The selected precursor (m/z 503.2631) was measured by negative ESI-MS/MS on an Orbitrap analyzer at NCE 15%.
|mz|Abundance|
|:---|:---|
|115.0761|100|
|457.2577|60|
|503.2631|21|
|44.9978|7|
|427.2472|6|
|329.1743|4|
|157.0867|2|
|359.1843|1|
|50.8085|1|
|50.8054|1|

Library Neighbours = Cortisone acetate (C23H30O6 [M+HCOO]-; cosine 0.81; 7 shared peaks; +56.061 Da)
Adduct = [M+HCOO]-
Candidate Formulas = C22H42Cl2F2N2O (+1.5 ppm), C17H36F2N6O6 (-3.4 ppm), C27H38O6 (-4.2 ppm), C24H35FN6S (+4.6 ppm); 57 CHNOPSFCl formulas within 5 ppm
Formula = C27H38O6
Precursor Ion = C28H39O8-
Fragments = 457.2577 C27H37O6-; 427.2472 C26H35O5-; 329.1743 C20H25O4-; 115.0761 C6H11O2-; 44.9978 CHO2-
Class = Pregnane steroids
Name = prednisolone tebutate
Smiles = CC(C)(C)CC(=O)OCC(=O)C1(O)CCC2C3CCC4=CC(=O)C=CC4(C)C3C(O)CC21C
